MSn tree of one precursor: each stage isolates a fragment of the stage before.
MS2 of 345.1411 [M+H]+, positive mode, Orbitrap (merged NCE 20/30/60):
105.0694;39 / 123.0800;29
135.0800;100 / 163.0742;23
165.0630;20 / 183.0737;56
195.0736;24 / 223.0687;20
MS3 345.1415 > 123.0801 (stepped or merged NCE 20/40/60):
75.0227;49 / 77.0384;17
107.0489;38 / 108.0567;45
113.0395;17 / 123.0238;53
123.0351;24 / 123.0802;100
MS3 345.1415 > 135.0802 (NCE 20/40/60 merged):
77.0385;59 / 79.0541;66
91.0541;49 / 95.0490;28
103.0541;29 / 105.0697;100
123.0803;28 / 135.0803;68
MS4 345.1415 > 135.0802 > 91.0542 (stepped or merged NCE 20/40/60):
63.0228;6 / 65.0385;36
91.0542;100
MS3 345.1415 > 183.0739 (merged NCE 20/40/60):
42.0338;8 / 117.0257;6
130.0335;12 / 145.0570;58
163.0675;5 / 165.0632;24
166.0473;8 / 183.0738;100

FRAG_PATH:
C16H20F3N2O3+ -(C8H9F3N2O2)-> C8H11O+
C16H20F3N2O3+ -(C7H9F3N2O2)-> C9H11O+ -(C2H4O)-> C7H7+
C16H20F3N2O3+ -(C10H10O2)-> C6H10F3N2O+
1. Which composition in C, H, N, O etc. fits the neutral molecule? C16H19F3N2O3
2. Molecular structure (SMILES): CCC1=NN(C(=O)COc2cc(C)cc(C)c2)C(O)(C(F)(F)F)C1
